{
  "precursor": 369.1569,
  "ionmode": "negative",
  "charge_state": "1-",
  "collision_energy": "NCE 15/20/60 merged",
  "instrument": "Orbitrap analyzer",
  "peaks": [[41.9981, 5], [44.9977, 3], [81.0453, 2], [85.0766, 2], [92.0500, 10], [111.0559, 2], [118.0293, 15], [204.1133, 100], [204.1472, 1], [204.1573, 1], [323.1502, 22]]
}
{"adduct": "[M+HCOO]-", "formula": "C18H20N4O2", "smiles": "O=C(Nc1ccccc1)N1CCN(C(=O)Nc2ccccc2)CC1", "name": "1,4-Piperazinedicarboxanilide"}
